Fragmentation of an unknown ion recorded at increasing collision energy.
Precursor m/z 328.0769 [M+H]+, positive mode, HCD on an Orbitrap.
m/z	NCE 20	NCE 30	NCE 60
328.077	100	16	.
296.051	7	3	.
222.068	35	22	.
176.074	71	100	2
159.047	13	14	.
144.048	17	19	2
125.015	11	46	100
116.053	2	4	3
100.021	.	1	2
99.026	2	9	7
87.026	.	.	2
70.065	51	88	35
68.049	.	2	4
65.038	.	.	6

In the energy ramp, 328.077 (C15H19ClNO3S+) starts as the base peak and 125.015 (C7H6Cl+) ends as it.
Fragments: 222.068 C12H13ClNO+; 176.074 C7H14NO2S+; 159.047 C7H11O2S+; 144.048 C6H10NOS+; 125.015 C7H6Cl+; 70.065 C4H8N+
Formula: C15H18ClNO3S
Smiles: COC(=O)CSC1CCN(C(=O)Cc2ccccc2Cl)C1
